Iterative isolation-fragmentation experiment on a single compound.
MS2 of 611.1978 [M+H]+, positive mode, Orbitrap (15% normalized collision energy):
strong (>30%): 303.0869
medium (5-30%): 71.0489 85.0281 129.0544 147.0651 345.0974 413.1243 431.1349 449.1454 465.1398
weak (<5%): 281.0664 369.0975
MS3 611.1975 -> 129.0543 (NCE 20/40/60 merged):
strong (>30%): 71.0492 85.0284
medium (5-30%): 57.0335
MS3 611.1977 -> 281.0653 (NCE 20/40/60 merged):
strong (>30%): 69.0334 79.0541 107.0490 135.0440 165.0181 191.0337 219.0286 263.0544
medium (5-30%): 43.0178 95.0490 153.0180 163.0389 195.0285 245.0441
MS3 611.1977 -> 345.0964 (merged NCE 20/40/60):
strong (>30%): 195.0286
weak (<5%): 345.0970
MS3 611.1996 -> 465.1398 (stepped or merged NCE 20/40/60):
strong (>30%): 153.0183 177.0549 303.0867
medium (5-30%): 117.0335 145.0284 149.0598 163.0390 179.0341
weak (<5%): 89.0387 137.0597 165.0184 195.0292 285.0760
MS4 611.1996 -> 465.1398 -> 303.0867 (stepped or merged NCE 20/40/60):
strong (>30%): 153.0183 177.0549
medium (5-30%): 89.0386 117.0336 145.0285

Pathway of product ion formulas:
C28H35O15+ -(C22H26O12)-> C6H9O3+
C28H35O15+ -(C15H22O8)-> C13H13O7+
C28H35O15+ -(C10H18O8)-> C18H17O7+
C28H35O15+ -(C6H10O4)-> C22H25O11+ -(C6H10O5)-> C16H15O6+
Composition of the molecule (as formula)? C28H34O15. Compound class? Flavonoids / Flavonoid glycosides. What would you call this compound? hesperidin. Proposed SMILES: COc1ccc(C2CC(=O)c3c(O)cc(OC4OC(COC5OC(C)C(O)C(O)C5O)C(O)C(O)C4O)cc3O2)cc1O.
